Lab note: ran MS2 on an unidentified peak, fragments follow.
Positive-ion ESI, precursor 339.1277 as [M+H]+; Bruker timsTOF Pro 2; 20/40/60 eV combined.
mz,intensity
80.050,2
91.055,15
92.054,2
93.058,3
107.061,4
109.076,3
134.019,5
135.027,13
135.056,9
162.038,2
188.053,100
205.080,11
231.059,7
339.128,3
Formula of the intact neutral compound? C18H18N4OS. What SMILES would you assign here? CC(NC(=O)NCc1ccncc1)c1nc(-c2ccccc2)cs1.
